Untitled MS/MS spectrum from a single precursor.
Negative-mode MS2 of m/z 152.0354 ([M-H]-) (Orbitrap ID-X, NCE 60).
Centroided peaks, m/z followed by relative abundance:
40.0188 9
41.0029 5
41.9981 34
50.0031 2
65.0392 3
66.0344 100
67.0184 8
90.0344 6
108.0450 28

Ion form [M-H]-; neutral M computed as 152.0354 + 1.0073 = 153.0427.
For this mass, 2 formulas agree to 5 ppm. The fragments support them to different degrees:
C7H7NO3 +0.5 ppm, 100%
C5H9F2NS +2.0 ppm, 57%
The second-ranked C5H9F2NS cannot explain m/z 41.9981, whereas C7H7NO3 assigns it as CNO-.
The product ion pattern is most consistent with C7H7NO3 (mass error +0.5 ppm, RDBE 5).
Interpreting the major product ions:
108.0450 C6H6NO-, loss of carbon dioxide (CO2)
90.0344 C6H4N-, loss of CH2O3
66.0344 C4H4N-, loss of C3H2O3
41.9981 CNO-, loss of C6H6O2; cyanate
These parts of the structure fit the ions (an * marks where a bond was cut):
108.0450 *c1ccc(C)[nH]c1=O
Answer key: 2-Hydroxy-6-methylnicotinic acid (C7H7NO3); SMILES c1(=O)[nH]c(C)ccc1C(=O)O
Similar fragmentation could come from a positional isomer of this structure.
